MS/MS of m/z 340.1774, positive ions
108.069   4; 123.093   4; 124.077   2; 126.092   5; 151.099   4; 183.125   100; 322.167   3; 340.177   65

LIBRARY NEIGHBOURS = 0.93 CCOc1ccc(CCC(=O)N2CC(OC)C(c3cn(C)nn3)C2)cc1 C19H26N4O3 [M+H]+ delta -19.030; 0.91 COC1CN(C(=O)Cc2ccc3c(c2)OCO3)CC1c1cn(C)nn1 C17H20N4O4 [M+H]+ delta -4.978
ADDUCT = [M+H]+
FORMULA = C18H21N5O2
FRAGMENTS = 183.125 C8H15N4O+; 151.099 C7H11N4+; 126.092 C7H12NO+; 108.069 C6H8N2+
GROUPS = amide; methoxy; nitrile; benzene ring; pyrrolidine
SMILES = COC1CN(C(=O)CCc2ccc(C#N)cc2)CC1c1cn(C)nn1
INSTRUMENT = Bruker timsTOF Pro 2
COLLISION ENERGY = 20 eV
CCS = 169.6
